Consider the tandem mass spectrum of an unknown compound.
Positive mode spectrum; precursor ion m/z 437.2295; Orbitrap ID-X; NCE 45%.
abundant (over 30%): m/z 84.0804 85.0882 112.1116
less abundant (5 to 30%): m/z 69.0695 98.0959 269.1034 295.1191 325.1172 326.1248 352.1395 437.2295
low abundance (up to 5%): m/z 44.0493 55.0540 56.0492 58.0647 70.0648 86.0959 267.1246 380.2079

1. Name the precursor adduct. [M+H]+
2. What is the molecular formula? C23H28N6O3
3. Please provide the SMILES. c1(OCCN2CCCCC2)ccc(-n2c(C)cn3c4c(=O)n(C)c(=O)n(C)c4nc23)cc1
